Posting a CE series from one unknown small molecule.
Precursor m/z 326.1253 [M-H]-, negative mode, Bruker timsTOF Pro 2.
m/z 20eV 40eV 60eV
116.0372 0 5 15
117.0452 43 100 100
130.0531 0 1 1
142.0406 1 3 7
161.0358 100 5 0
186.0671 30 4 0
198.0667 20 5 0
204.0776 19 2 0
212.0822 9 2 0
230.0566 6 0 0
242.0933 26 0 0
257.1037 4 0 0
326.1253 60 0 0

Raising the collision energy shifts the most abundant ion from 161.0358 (C8H5N2O2-) to 117.0452 (C7H5N2-).
{"fragments": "242.0933 C13H12N3O2-; 204.0776 C10H10N3O2-; 198.0667 C11H8N3O-; 186.0671 C10H8N3O-; 161.0358 C8H5N2O2-; 117.0452 C7H5N2-", "formula": "C16H17N5O3", "smiles": "Cc1noc(C2C(C)OCCN2C(=O)c2cc3cnccc3[nH]2)n1", "name": "(2R,3S)-2-methyl-3-(3-methyl-1,2,4-oxadiazol-5-yl)-4-{1H-pyrrolo[3,2-c]pyridine-2-carbonyl}morpholine"}
